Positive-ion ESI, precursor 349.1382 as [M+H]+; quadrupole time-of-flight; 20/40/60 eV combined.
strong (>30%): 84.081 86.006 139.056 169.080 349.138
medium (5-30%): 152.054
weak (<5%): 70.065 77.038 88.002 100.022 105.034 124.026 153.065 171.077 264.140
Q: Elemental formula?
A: C18H21FN2O2S
Q: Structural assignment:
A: COc1ccc(CCC(=O)N2CCCCC2c2nccs2)cc1F
Q: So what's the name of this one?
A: 3-(3-fluoro-4-methoxyphenyl)-1-[2-(1,3-thiazol-2-yl)piperidin-1-yl]propan-1-one
